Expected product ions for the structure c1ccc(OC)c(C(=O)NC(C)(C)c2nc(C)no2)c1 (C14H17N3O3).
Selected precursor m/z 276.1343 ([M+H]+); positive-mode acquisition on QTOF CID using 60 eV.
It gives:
x <- c(77.039, 92.026, 95.076, 105.033, 120.020, 135.045)
int <- c(100, 69, 3, 7, 6, 28)
ann <- c("C6H5+", NA, NA, "C7H5O+", NA, "C8H7O2+")
